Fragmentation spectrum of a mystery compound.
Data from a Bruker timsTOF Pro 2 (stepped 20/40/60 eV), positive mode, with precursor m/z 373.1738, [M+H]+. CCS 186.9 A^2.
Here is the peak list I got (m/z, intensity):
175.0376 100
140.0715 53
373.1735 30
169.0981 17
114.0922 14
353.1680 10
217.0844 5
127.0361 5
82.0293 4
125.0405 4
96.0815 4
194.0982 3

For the [M+H]+ case the neutral comes to 373.1738 - 1.0073 = 372.1665 Da.
Mass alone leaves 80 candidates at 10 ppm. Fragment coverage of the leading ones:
C18H23F3N2O3 +1.2 ppm, 100%
C13H21FN8O4 -1.2 ppm, 100%
C21H22F2N2O2 +4.3 ppm, 100%
Tie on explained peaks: C18H23F3N2O3 vs C13H21FN8O4. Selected C18H23F3N2O3 at +1.2 ppm, RDBE 7.
Sub-formulas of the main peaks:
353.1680 C18H23F2N2O3+, loss of hydrogen fluoride (FH)
217.0844 C11H12F3O+, loss of C7H12N2O2
175.0376 C8H6F3O+, loss of C10H18N2O2
114.0922 C6H12NO+, loss of C12H12F3NO2
96.0815 C6H10N+, loss of C12H14F3NO3
82.0293 C4H4NO+, loss of C14H20F3NO2
Portions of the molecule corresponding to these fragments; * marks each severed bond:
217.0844 *Cc1ccc(OC(C)C)cc1C(F)(F)F
175.0376 *Cc1ccc(O*)cc1C(F)(F)F
114.0922 *N1CC2CCC(C1)O2
We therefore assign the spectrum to CC(C)Oc1ccc(CNC(=O)N2CC3CCC(C2)O3)c(C(F)(F)F)c1, a compound of formula C18H23F3N2O3.
